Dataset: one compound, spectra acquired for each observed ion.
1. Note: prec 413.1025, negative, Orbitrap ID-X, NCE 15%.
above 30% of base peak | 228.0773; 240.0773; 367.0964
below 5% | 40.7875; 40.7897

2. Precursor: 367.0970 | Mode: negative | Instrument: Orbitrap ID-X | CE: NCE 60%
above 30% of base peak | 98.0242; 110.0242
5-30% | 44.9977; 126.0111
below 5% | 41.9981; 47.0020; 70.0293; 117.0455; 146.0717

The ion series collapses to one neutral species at 368.1043 from 413.1025 as [M+HCOO]-; 368.1043 from 367.0970 as [M-H]-.
Molecular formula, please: C19H17ClN4O2
Fragment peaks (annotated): from the [M-H]- precursor, 146.0717 C8H8N3-; 126.0111 C6H5ClN-; 110.0242 C5H4NO2-; 98.0242 C4H4NO2-
Which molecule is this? N-[(1H-1,3-benzodiazol-2-yl)methyl]-1-(4-chlorophenyl)-5-oxopyrrolidine-3-carboxamide
Q: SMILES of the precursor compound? O=C(NCc1nc2ccccc2[nH]1)C1CC(=O)N(c2ccc(Cl)cc2)C1
